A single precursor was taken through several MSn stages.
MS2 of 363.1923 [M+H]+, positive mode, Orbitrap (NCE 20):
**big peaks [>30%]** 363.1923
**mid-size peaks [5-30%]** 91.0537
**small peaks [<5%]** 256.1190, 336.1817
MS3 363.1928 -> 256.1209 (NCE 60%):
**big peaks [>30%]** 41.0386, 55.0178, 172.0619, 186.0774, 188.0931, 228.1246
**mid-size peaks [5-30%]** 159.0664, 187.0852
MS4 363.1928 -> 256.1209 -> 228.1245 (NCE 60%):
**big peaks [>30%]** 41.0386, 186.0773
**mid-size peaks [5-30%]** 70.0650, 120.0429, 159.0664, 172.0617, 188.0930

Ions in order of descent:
C20H23N6O+ -(C7H9N)-> C13H14N5O+ -(CO)-> C12H14N5+
1. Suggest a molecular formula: C20H22N6O
2. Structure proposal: O=C1CC(CNc2ncnc3c2ncn3C2CC2)CN1Cc1ccccc1
